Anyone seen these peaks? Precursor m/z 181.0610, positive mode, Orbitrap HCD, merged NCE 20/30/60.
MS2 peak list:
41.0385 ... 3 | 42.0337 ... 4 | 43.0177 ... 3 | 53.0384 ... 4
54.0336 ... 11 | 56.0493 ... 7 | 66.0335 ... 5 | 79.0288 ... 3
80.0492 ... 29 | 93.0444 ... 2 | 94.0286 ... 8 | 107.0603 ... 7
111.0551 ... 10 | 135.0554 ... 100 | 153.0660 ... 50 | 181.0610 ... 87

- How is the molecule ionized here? [M+H]+
- What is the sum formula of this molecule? C8H8N2O3
- 2D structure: CC(=O)Nc1ccc(C(=O)O)nc1
